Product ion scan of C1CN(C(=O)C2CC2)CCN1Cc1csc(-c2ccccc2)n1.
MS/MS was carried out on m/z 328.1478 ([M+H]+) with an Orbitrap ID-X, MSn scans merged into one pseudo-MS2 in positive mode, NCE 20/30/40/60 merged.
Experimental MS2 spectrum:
328.148 , 72 [C18H22N3OS+]; 260.122 , 19 [C14H18N3S+]; 174.037 , 100 [C10H8NS+]; 112.076 , 3 [C6H10NO+]; 104.049 , 14 [C7H6N+]; 70.995 , 58; 51.023 , 3 [C4H3+]; 44.979 , 38
